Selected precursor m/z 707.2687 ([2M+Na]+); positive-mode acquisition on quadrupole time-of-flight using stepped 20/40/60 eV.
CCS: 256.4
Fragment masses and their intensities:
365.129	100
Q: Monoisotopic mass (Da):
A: 342.1391
Q: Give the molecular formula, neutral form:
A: C16H20F2N2O4
Q: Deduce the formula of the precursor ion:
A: C32H40F4N4NaO8+
